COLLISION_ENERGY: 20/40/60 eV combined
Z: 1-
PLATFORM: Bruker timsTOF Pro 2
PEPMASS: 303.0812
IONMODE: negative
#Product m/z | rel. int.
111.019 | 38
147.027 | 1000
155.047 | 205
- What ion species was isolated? [M-H]-
- Calculate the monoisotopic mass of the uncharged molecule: 304.0882
- Candidate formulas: C15H16N2O3S (+1.0 ppm), C12H18Cl2N4O (+8.9 ppm), C11H12N8OS (+9.9 ppm); 60 CHNOPSFCl formulas within 10 ppm
- What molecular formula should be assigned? C15H16N2O3S
- Peak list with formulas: 155.047 C6H7N2O3-; 147.027 C9H7S-; 111.019 C4H3N2O2-
- 2D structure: Cc1ccc2sc(C(=O)N3CCOCC3C(N)=O)cc2c1
